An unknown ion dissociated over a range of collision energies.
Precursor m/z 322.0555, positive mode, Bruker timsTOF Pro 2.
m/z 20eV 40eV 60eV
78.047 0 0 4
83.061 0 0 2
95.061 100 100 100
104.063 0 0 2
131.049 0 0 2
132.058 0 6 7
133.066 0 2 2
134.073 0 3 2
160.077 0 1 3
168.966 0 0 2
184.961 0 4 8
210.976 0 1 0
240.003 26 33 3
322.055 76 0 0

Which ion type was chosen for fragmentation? [M+H]+. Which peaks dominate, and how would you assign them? 240.003 C10H11BrNO+, 95.061 C5H7N2+. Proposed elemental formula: C14H16BrN3O. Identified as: 7-bromo-4-[(1-methyl-1H-imidazol-2-yl)methyl]-2,3,4,5-tetrahydro-1,4-benzoxazepine. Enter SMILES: O1CCN(Cc2nccn2C)Cc2cc(Br)ccc21.
